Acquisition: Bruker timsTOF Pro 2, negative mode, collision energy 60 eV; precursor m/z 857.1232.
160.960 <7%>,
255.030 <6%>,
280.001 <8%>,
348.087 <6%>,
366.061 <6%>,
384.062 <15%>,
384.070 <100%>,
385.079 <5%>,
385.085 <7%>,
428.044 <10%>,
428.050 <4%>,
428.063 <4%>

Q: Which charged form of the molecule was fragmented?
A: [2M-H]-
Q: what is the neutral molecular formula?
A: C21H17Cl2N3O3
